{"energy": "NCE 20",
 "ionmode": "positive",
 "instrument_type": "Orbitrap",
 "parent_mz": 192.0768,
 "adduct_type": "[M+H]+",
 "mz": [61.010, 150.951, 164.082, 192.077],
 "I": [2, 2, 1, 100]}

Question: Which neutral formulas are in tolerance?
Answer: C9H9N3O2 (+0.2 ppm)
Question: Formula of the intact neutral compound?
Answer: C9H9N3O2
Question: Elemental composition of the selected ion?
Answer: C9H10N3O2+
Question: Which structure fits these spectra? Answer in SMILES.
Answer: Cc1cc(C(=O)O)c2cnn(C)c2n1
Question: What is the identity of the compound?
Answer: 1,6-dimethyl-1H-pyrazolo[3,4-b]pyridine-4-carboxylic acid
